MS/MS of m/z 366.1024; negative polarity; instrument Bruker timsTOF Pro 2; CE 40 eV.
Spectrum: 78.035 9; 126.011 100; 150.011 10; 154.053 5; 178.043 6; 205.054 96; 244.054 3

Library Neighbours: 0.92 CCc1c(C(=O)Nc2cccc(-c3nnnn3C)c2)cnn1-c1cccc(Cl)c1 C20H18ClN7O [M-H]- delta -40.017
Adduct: [M-H]-
Candidate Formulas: C20H18ClN3O2 (+2.5 ppm), C18H14FN5O3 (+4.4 ppm), C13H12F3N9O (-5.5 ppm), C18H22FNO2S2 (+5.7 ppm), C21H21NOS2 (+8.8 ppm); 109 CHNOPSFCl formulas within 10 ppm
Formula: C20H18ClN3O2
Groups: amide; benzene ring; pyrazole; aryl chloride
Smiles: CCc1c(C(=O)Nc2ccc3c(c2)COC3)cnn1-c1cccc(Cl)c1
